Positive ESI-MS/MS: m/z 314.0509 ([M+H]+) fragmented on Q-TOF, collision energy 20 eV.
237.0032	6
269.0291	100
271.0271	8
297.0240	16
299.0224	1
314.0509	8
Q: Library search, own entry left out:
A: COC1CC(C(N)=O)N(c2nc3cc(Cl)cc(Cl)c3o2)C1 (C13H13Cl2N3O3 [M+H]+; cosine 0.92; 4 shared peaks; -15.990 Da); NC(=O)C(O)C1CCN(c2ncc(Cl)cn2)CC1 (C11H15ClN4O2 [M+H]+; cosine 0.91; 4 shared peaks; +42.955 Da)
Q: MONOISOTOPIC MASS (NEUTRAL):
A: 313.0426
Q: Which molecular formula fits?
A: C12H16BrN3O2
Q: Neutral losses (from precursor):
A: H3N (ammonia) to 297.0240, CH3NO (formamide (or NH3 + CO)) to 269.0291
Q: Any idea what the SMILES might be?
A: COC1CC(C(N)=O)N(c2cc(C)c(Br)cn2)C1
Q: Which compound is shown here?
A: (2S,4S)-1-(5-bromo-4-methylpyridin-2-yl)-4-methoxypyrrolidine-2-carboxamide
